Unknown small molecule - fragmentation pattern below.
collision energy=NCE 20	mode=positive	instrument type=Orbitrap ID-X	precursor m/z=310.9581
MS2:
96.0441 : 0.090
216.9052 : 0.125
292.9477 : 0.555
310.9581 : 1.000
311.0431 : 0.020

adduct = [M+H]+
formula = C12H8BrClN2O
groups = amide, benzene ring, pyridine, aryl chloride, aryl bromide
smiles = O=C(Nc1ccccn1)c1cc(Br)ccc1Cl
name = 5-bromo-2-chloro-N-(2-pyridinyl)benzamide
